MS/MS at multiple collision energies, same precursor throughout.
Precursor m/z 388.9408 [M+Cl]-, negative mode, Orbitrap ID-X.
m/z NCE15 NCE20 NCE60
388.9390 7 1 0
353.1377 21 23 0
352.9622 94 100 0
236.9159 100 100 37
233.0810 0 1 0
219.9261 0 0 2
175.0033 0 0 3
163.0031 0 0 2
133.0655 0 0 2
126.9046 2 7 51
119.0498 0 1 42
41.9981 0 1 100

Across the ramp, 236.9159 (C4H2IN2O2-) is the base peak at the low end and 41.9981 (CNO-) at the high end.
Fragments: 236.9159 C4H2IN2O2-, 126.9046 I-, 41.9981 CNO-
Formula: C9H11IN2O5
Class: Pyrimidine 2-deoxyribonucleosides
Name: idoxuridine
Smiles: O=c1[nH]c(=O)n(C2CC(O)C(CO)O2)cc1I
